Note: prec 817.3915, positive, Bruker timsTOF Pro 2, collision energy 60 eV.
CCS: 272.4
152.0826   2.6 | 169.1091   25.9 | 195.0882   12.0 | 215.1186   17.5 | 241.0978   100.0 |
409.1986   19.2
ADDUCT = [2M+H]+
FORMULA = C21H24N6O3
PRECURSOR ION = C42H49N12O6+
GROUPS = urea; benzene ring; pyridine; piperidine
SMILES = Cc1ccc(Oc2ccc(NC(=O)N3CCC(c4nc(=O)[nH][nH]4)CC3)cn2)cc1C
